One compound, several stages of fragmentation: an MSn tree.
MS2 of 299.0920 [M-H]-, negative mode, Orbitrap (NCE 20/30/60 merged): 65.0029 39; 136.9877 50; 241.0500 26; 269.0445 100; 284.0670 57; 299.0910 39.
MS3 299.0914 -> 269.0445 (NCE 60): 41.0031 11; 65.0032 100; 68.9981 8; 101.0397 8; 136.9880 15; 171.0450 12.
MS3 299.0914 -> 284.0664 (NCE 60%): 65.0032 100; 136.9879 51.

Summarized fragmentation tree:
C17H15O5- -(C2H6)-> C15H9O5-
From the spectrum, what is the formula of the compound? C17H16O5
Elucidated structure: COc1cc(O)c(O)c(OC)c1C(=O)C=Cc1ccccc1
